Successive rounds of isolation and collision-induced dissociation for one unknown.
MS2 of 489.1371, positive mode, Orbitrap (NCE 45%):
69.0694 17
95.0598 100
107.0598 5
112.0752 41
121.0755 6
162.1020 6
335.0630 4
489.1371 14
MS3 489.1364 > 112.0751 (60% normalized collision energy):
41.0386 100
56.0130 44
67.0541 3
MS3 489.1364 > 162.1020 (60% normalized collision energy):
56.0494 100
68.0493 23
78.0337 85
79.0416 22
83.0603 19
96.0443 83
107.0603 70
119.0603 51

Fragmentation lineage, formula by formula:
C21H25N6O4S2+ -(C15H15N5O3S2)-> C6H10NO+
C21H25N6O4S2+ -(C12H13N3O4S2)-> C9H12N3+
{"adduct": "[M+H]+", "formula": "C21H24N6O4S2", "smiles": "O=S(=O)(c1cc(-c2nnc(C(=O)N3CCCCC3)o2)cs1)N1CCN(c2ccccn2)CC1", "name": "1-({4-[5-(PIPERIDINE-1-CARBONYL)-1,3,4-OXADIAZOL-2-YL]THIOPHEN-2-YL}SULFONYL)-4-(PYRIDIN-2-YL)PIPERAZINE"}
